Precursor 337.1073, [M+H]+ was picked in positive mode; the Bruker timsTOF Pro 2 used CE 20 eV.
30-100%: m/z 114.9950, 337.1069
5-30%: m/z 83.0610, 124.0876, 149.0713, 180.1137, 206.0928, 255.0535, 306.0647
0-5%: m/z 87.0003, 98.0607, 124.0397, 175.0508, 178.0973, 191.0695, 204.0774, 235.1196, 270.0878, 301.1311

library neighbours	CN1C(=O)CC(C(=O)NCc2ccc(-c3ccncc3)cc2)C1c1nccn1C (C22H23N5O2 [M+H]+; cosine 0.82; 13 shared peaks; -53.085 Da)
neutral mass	336.0989
formula	C15H17ClN4O3
fragments	306.0647 C14H13ClN3O3+; 206.0928 C10H12N3O2+; 180.1137 C9H14N3O+; 114.9950 C5H4ClO+; 83.0610 C4H7N2+
neutral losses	CH5N (methylamine) to 306.0647
smiles	CN1C(=O)CC(C(=O)NCc2ccc(Cl)o2)C1c1nccn1C
